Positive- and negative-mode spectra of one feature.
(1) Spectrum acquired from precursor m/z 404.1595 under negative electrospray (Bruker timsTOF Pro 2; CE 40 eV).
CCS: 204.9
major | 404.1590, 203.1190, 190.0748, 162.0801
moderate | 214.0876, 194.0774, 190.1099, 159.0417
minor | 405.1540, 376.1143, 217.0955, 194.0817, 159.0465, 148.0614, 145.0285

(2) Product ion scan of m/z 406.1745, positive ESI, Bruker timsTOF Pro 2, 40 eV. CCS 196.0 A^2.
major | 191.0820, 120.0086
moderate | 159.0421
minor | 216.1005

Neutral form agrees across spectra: 405.1668 from 404.1595 as [M-H]-, 405.1672 from 406.1745 as [M+H]+.
formula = C21H22F3N3O2
fragments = from the [M-H]- precursor, 194.0774 C11H10F2N-; 190.0748 C10H10N2O2-; 162.0801 C9H10N2O-; 159.0417 C8H6F3-
smiles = O=C(c1cc(C(=O)N(Cc2ccc(C(F)(F)F)cc2)C2CC2)c[nH]1)N1CCCC1
